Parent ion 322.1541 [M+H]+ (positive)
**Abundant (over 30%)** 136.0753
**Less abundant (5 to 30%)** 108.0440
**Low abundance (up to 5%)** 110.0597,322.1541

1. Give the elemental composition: C19H19N3O2
2. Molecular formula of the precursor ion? C19H20N3O2+
3. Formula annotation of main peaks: 136.0753 C8H10NO+, 108.0440 C6H6NO+
4. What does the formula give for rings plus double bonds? 12
5. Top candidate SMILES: CCOc1ncccc1CN(C)C(=O)c1ccc2ccccc2n1
6. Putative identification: N-[(2-ETHOXYPYRIDIN-3-YL)METHYL]-N-METHYLQUINOLINE-2-CARBOXAMIDE
7. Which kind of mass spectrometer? Orbitrap ID-X
8. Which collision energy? NCE 20
